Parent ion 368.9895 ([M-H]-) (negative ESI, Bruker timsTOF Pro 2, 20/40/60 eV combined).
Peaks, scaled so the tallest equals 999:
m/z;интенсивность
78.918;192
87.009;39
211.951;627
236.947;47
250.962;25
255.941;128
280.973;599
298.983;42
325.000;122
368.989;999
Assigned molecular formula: C14H12BrFN2O4. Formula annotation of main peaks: 325.000 C13H11BrFN2O2-; 280.973 C11H7BrFN2O-; 236.947 C9H3BrFN2-; 211.951 C8H4BrFN-; 87.009 C3H3O3-; 78.918 Br-. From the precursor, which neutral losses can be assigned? CO2 (carbon dioxide) to 325.000. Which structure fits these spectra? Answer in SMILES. C1CN(C(=O)c2cc3c(F)cc(Br)cc3[nH]2)CC(C(=O)O)O1.
